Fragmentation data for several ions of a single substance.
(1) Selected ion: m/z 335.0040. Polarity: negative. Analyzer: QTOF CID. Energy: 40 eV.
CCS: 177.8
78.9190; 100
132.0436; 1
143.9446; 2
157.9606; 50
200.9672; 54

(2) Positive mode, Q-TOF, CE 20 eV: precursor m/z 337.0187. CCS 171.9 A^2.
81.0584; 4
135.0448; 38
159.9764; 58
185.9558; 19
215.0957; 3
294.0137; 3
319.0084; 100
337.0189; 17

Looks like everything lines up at 336.0113 from 335.0040 as [M-H]-; 336.0114 from 337.0187 as [M+H]+ neutral.
Neutral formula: C14H13BrN2O3. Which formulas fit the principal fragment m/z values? from the [M+H]+ precursor, 319.0084 C14H12BrN2O2+, 185.9558 C6H5BrNO+, 159.9764 C5H7BrN+, 135.0448 C8H7O2+, 81.0584 C5H7N+. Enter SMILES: c1cc(CNC(=O)c2cc(Br)cn2C)cc(C(=O)O)c1.
